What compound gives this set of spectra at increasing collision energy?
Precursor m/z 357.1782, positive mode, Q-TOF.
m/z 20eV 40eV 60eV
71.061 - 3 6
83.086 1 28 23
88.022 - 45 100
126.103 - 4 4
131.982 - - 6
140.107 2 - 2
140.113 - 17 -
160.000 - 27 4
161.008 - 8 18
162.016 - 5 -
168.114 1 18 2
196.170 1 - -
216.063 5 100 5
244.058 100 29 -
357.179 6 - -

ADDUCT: [M+H]+
FORMULA: C16H28N4OS2
SMILES: n1nc(N(C)C)sc1SC(C(=O)N(C)C1CCCCC1)C(C)C
NAME: N-cyclohexyl-2-{[5-(dimethylamino)-1,3,4-thiadiazol-2-yl]sulfanyl}-N,3-dimethylbutanamide
